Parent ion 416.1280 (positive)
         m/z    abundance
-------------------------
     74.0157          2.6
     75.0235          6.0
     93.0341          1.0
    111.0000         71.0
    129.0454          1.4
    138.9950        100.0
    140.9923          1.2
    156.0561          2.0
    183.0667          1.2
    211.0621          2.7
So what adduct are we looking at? [M+H]+
Give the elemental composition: C23H18ClN5O
Fragment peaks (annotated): 138.9950 C7H4ClO+; 111.0000 C6H4Cl+; 75.0235 C6H3+
Translate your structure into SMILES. N#Cc1c(NC(=O)c2ccccc2Cl)n(CC2CCC2)c2nc3ccccc3nc12
Which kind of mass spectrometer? Bruker timsTOF Pro 2
CE: 60 eV
CCS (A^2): 201.3
